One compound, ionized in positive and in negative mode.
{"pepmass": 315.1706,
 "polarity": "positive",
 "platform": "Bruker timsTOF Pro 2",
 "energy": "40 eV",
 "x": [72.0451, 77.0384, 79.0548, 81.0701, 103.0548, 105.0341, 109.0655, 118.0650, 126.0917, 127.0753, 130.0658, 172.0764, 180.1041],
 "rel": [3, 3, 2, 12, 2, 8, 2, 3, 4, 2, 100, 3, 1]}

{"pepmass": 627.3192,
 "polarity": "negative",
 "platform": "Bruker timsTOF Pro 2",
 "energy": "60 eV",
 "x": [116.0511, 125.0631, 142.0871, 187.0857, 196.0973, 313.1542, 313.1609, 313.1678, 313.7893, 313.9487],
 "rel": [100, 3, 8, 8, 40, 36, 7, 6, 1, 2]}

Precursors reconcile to 314.1633 from 315.1706 as [M+H]+; 314.1632 from 627.3192 as [2M-H]-.
1. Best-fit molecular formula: C18H22N2O3
2. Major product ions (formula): from the [2M-H]- precursor, 313.1542 C18H21N2O3-; 196.0973 C10H14NO3-; 187.0857 C11H11N2O-; 142.0871 C7H12NO2-; 116.0511 C8H6N-
3. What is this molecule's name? 4-[3-(1H-indol-1-yl)propanamido]cyclohexane-1-carboxylic acid
4. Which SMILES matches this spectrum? c1cc2ccccc2n1CCC(=O)NC1CCC(C(=O)O)CC1
